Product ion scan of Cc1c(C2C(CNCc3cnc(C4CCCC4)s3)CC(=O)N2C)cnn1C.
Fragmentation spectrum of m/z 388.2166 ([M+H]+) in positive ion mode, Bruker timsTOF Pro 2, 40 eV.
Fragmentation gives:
98.007: 48% C4H4NS+ / 100.022: 9% C4H6NS+ / 124.022: 9% C6H6NS+ / 135.093: 25% C8H11N2+ / 149.043: 14% C9H9S+ / 166.069: 100% C9H12NS+ / 194.130: 41% C10H16N3O+ / 195.096: 44% C10H15N2S+
